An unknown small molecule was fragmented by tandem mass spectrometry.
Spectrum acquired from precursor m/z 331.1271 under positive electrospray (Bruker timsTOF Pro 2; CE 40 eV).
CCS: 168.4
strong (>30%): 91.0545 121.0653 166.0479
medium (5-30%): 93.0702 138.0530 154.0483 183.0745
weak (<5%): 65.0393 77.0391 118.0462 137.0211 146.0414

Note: [M+H]+ assumed; M = 331.1271 - 1.0073 = 330.1198 Da.
Mass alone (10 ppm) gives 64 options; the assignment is C15H17F3N2O3, error +2.1 ppm, RDBE 7.
Working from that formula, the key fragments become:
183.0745 C6H10F3N2O+, loss of C9H8O2
166.0479 C6H7F3NO+, loss of C9H11NO2
154.0483 C5H7F3NO+, loss of C10H11NO2
138.0530 C5H7F3N+, loss of C10H11NO3
121.0653 C8H9O+, loss of C7H9F3N2O2
93.0702 C7H9+, loss of C8H9F3N2O3
91.0545 C7H7+, loss of C8H11F3N2O3; benzyl/tropylium
Parts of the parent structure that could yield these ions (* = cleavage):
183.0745 *N1CC(C(N)=O)C(C(F)(F)F)C1
138.0530 *C1CN(*)CC1C(F)(F)F
121.0653 *Cc1ccccc1OC
93.0702 *Cc1ccccc1*
With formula C15H17F3N2O3, the structure that explains the spectrum is COc1ccccc1CC(=O)N1CC(C(N)=O)C(C(F)(F)F)C1.
